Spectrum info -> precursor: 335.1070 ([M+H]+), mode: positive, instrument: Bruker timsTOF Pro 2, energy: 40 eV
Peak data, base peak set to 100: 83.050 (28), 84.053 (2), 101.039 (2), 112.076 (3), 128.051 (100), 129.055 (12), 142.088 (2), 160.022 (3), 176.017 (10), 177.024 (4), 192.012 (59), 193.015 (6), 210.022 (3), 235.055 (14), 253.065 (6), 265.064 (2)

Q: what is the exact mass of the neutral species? 334.0987. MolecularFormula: C16H18N2O4S. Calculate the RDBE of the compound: 9. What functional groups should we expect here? sulfonamide, benzene ring, pyridine, morpholine. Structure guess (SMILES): c1ccc2cccc(S(=O)(=O)N3CCOCC34CCOC4)c2n1.
